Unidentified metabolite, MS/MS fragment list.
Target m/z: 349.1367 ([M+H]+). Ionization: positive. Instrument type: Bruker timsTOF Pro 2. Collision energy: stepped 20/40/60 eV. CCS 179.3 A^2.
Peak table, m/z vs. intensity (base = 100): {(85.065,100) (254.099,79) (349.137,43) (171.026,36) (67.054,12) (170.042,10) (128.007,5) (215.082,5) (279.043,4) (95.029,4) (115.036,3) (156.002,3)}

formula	C18H18F2N2O3
groups	amide; methoxy; benzene ring; pyridine; aryl fluoride
smiles	COc1cc(F)c(C(=O)N(CC2CCCO2)c2ccncc2)c(F)c1
